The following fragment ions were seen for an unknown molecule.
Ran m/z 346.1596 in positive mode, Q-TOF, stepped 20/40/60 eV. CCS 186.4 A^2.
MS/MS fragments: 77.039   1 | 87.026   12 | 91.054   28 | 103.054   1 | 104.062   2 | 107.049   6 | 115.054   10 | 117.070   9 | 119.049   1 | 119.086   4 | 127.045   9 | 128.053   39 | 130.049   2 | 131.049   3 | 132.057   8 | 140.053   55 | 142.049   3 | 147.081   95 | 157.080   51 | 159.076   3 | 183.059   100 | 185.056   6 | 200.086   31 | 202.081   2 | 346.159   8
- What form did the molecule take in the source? [M+H]+
- Elemental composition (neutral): C18H23N3O2S
- SMILES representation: COc1cccc2c1CCC2NC(=O)NCCc1nc(C)c(C)s1
